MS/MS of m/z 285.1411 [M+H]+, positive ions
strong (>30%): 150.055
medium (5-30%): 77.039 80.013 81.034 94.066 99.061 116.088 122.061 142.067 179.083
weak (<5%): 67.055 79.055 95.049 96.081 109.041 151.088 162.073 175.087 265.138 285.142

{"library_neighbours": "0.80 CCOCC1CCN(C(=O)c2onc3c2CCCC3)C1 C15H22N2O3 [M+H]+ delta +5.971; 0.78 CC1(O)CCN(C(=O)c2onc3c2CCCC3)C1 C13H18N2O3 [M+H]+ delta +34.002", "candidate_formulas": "C14H18F2N2O2 (+0.7 ppm), C11H25ClN2O2S (+4.6 ppm), C7H15F3N8O (+6.1 ppm), C20H16N2 (+8.7 ppm), C8H21ClN6O3 (-8.9 ppm); 24 CHNOPSFCl formulas within 10 ppm", "formula": "C14H18F2N2O2", "fragments": "150.055 C8H8NO2+, 94.066 C6H8N+, 80.013 C4H2NO+", "smiles": "CC1CN(C(=O)c2onc3c2CCCC3)CCC1(F)F", "instrument": "Bruker timsTOF Pro 2", "collision_energy": "40 eV", "ccs": "162.7"}
